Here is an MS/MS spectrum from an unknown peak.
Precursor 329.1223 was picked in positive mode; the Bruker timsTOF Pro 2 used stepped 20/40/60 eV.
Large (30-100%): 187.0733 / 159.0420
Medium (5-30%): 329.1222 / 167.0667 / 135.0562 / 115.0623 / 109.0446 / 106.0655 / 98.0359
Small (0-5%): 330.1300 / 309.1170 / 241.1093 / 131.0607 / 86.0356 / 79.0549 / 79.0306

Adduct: [M+H]+
Formula: C14H15F3N4O2
Smiles: CC(C)(C(=O)NCc1n[nH]c(=O)[nH]1)c1cccc(C(F)(F)F)c1
